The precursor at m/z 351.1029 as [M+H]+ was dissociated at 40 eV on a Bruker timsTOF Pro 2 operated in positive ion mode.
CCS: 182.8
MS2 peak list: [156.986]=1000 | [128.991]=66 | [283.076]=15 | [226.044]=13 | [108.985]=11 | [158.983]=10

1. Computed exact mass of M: 350.0946
2. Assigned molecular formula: C16H16ClFN4O2
3. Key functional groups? amide, benzene ring, piperazine, aryl fluoride, aryl chloride
4. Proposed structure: c1(C2CC2)nnc(N2CCN(C(=O)c3ccc(F)cc3Cl)CC2)o1
5. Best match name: 1-(2-chloro-4-fluorobenzoyl)-4-(5-cyclopropyl-1,3,4-oxadiazol-2-yl)piperazine
